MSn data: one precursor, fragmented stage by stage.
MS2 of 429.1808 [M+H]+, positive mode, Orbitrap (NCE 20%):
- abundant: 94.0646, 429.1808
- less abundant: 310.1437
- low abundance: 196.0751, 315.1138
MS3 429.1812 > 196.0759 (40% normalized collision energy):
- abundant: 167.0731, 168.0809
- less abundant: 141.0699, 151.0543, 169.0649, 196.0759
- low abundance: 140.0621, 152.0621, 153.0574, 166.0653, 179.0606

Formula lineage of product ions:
C26H25N2O4+ -(C13H15NO3)-> C13H10NO+
Formula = C26H24N2O4
Smiles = O=C(Nc1ccccc1)Nc1ccc(-c2ccc(C(=O)C3CCCC3C(=O)O)cc2)cc1
